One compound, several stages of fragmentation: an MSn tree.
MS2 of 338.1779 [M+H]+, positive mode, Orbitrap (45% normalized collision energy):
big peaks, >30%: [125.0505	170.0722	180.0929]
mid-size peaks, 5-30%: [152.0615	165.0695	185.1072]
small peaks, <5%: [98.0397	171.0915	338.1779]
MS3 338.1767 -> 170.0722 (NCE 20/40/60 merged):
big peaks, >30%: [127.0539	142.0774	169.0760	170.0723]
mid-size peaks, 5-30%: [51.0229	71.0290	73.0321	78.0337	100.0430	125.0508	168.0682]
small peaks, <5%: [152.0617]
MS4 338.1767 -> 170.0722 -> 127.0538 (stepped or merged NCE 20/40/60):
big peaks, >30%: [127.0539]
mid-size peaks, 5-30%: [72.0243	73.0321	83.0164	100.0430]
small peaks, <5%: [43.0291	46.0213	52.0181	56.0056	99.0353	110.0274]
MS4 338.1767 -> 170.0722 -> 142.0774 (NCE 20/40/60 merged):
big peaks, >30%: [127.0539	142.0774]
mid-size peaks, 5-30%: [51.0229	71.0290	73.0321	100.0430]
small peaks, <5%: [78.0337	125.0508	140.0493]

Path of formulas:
C19H21FN5+ -(C9H13FN2)-> C10H8N3+ -(HN3)-> C10H7+
Q: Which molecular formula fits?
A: C19H20FN5
Q: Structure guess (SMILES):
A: C1(n2c(C3CC3)nc3ccccc32)CN(c2ncnc(CC)c2F)C1
